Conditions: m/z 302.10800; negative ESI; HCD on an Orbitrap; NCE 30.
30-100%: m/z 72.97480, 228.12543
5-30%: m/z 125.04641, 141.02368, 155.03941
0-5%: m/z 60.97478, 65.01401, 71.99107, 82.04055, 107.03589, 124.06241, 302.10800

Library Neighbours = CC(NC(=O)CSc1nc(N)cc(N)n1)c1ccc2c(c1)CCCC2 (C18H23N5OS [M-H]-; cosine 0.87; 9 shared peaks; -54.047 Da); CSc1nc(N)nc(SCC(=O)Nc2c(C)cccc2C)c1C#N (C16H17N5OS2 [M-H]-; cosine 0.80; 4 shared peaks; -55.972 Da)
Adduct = [M-H]-
Formula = C14H17N5OS
Smiles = CC(NC(=O)CSc1nc(N)cc(N)n1)c1ccccc1
